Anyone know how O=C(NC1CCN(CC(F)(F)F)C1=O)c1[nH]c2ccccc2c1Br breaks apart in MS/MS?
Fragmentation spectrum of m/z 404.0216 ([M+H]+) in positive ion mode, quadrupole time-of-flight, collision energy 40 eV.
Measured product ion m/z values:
117.0581	3	C5H8FNO+
166.0478	3	C6H7F3NO+
166.9493	4
181.0588	6	C6H8F3N2O+
193.9603	21	C8H5BrN+
209.0539	3	C7H8F3N2O2+
221.9551	100	C9H5BrNO+
Collision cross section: 177.7
